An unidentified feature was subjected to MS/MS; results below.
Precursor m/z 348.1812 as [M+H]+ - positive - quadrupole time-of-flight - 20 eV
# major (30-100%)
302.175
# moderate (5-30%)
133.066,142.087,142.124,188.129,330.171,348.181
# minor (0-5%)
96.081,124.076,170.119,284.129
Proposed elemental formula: C19H25NO5
Structure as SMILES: CCOC1CC(NC(=O)C2CCOc3ccccc32)(C(=O)O)C1(C)C
Which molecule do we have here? 1-(3,4-dihydro-2H-1-benzopyran-4-amido)-3-ethoxy-2,2-dimethylcyclobutane-1-carboxylic acid
